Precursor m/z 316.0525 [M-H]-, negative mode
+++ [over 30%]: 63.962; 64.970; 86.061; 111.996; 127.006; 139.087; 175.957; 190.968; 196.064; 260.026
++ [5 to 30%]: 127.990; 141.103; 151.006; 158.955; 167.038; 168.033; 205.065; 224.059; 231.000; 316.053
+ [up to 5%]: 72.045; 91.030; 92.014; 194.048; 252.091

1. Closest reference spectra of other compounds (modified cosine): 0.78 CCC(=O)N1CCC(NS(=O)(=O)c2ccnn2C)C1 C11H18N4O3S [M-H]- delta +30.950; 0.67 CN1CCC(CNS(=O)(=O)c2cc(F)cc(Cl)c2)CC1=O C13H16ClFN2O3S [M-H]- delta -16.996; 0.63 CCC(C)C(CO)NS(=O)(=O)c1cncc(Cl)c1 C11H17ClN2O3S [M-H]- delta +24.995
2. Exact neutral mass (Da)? 317.0601
3. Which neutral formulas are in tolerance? C8H6F3N9O2 (+0.4 ppm), C12H16ClN3O3S (-1.0 ppm), C12H14Cl2FN5 (-4.0 ppm), C13H17ClNO4P (+4.4 ppm); 35 CHNOPSFCl formulas within 5 ppm
4. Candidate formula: C12H16ClN3O3S
5. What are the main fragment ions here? 190.968 C5H4ClN2O2S-, 175.957 C5H3ClNO2S-, 86.061 C4H8NO-
6. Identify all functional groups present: amide, sulfonamide, pyridine, pyrrolidine, aryl chloride
7. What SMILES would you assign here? CCC(=O)N1CCC(NS(=O)(=O)c2cncc(Cl)c2)C1
8. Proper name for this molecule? 5-chloro-N-(1-propanoylpyrrolidin-3-yl)pyridine-3-sulfonamide
9. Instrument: Orbitrap ID-X
10. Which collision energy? NCE 45
